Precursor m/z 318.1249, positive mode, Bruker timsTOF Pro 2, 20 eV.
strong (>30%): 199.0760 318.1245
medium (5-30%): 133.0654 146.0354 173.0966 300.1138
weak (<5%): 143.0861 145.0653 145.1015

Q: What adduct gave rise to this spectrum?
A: [M+H]+
Q: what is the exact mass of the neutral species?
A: 317.1164
Q: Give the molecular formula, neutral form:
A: C19H15N3O2
Q: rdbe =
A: 14
Q: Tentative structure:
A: CCc1ccc(-c2ccc(C(=O)Nc3ccc(C#N)cn3)o2)cc1
